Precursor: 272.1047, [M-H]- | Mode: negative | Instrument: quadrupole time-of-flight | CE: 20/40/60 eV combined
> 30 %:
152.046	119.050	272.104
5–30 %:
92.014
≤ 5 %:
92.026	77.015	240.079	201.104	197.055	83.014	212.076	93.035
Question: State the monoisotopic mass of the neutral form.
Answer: 273.1113
Question: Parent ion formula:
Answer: C14H14N3O3-
Question: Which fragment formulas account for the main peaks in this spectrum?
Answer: 152.046 C6H6N3O2-, 119.050 C8H7O-, 92.026 C4H2N3-, 92.014 C5H2NO-, 77.015 C4HN2-
Question: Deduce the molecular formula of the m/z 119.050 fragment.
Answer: C8H7O-
Question: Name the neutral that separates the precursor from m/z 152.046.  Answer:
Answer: C8H8O
Question: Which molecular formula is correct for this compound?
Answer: C14H15N3O3
Question: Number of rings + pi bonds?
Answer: 9
Question: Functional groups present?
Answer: ester, phenol, methoxy, aniline nitrogen, benzene ring
Question: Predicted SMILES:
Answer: COC(=O)c1ccc(NC(C)c2cccc(O)c2)nn1
